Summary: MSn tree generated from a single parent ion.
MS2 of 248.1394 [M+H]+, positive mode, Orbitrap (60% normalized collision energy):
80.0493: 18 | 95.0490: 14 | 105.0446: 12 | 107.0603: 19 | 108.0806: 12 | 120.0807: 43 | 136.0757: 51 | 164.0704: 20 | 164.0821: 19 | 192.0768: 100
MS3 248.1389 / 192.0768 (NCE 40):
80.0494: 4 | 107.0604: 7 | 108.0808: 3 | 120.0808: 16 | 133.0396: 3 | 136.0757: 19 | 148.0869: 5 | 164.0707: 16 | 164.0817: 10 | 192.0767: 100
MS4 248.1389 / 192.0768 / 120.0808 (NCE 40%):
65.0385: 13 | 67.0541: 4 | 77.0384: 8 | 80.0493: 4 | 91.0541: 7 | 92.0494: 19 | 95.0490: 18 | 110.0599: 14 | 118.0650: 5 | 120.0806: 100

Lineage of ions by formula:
C13H18N3O2+, minus C4H8 gives C9H10N3O2+
Question: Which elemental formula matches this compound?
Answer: C13H17N3O2
Question: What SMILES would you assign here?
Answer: Cc1cc(C(=O)O)c2c(C)nn(C(C)(C)C)c2n1
Question: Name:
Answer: 1-tert-butyl-3,6-dimethyl-1H-pyrazolo[3,4-b]pyridine-4-carboxylic acid
